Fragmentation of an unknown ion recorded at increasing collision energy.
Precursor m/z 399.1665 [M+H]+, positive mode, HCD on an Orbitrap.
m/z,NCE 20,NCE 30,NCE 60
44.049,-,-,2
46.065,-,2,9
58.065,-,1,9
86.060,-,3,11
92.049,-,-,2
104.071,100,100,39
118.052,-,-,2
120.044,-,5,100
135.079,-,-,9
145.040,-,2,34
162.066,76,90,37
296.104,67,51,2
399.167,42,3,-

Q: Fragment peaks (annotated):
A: 296.104 C16H14N3O3+; 162.066 C8H8N3O+; 145.040 C8H5N2O+; 104.071 C4H10NO2+; 86.060 C4H8NO+
Q: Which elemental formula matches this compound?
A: C20H22N4O5
Q: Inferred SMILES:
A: O=C(Cc1ccc(OC(=O)c2ccc(N=C(N)N)cc2)cc1)OCC(=O)N(C)C
Q: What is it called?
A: Camostat Mesilate
